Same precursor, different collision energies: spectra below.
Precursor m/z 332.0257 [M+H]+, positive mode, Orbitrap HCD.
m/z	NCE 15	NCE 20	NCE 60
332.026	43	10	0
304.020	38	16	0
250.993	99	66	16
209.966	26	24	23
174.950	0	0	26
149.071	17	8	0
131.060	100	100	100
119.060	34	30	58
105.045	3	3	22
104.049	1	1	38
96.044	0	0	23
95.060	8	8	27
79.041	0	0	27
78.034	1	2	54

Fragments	79.041 C5H5N+; 78.034 C5H4N+
Formula	C12H10BrN7
Smiles	Brc1cnc(NCc2cn(-c3ccncc3)nn2)nc1
